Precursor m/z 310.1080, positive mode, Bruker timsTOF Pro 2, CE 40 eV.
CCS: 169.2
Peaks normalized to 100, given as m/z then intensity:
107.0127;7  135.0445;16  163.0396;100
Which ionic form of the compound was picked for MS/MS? [M+H-NH3]+
Label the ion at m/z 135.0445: C8H7O2+
Give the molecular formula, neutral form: C18H18N2O4
Determine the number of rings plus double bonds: 11
What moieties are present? amide; benzene ring
Molecular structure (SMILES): NC(=O)C(Cc1ccccc1)NC(=O)c1ccc2c(c1)OCCO2
